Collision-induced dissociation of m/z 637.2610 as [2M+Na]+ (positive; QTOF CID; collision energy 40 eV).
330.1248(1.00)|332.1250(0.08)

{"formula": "C15H21N3O2S", "smiles": "Cc1nc(S(=O)(=O)Cc2ccccn2)n(CC(C)C)c1C"}
